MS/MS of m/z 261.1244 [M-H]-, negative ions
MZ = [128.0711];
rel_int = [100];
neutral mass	262.1317
candidate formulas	C14H18N2O3 (-0.3 ppm), C12H20F2N2S (+0.6 ppm), C7H18N8OS (-2.9 ppm), C8H19N6O2P (+3.7 ppm), C9H18F4N2O2 (+4.7 ppm); 7 CHNOPSFCl formulas within 5 ppm
formula	C14H18N2O3
precursor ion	C14H17N2O3-
groups	carboxylic acid, urea, benzene ring, piperidine
smiles	Cc1cccc(NC(=O)N2CCCC(C(=O)O)C2)c1
instrument	Orbitrap ID-X
collision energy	NCE 60
